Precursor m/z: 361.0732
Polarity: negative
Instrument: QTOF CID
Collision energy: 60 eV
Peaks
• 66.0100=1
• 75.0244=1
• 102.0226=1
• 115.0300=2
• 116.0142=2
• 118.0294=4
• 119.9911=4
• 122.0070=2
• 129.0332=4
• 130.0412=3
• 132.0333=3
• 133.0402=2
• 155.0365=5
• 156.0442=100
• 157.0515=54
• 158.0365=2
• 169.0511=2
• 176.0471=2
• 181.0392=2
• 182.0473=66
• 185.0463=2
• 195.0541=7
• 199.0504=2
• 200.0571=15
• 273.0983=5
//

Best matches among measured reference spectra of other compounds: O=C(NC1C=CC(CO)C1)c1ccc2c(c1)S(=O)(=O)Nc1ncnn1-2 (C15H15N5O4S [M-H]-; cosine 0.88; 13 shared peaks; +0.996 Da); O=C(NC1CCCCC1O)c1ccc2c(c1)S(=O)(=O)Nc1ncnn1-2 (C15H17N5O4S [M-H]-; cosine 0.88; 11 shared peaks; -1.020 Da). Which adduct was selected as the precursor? [M-H]-. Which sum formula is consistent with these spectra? C14H14N6O4S. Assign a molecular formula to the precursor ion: C14H13N6O4S-. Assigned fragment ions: 200.0571 C9H6N5O-, 182.0473 C9H4N5-, 155.0365 C8H3N4-, 118.0294 C7H4NO-. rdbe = 11. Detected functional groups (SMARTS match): amide, lactam, sulfonamide, benzene ring. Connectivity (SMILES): CN1CCC(NC(=O)c2ccc3c(c2)S(=O)(=O)Nc2ncnn2-3)C1=O.
